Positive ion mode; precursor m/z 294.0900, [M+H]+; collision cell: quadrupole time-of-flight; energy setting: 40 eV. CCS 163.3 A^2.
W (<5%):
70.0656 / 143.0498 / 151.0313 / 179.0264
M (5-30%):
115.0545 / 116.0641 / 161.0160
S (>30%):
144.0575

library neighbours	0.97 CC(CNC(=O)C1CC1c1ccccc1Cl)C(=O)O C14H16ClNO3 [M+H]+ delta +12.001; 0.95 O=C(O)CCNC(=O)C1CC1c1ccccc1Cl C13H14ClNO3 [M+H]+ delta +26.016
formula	C15H16ClNO3
diagnostic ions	70.0656 = pyrrolinium (proline/pyrrolidine immonium)
smiles	O=C(O)C1CCCN1C(=O)C1CC1c1ccccc1Cl
